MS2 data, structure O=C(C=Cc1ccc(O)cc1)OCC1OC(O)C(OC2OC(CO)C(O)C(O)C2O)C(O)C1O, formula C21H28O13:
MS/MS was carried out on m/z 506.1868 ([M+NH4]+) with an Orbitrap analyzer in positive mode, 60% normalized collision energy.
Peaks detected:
high at m/z 147.044.
mid at m/z 91.054,119.049.
low at m/z 81.033.
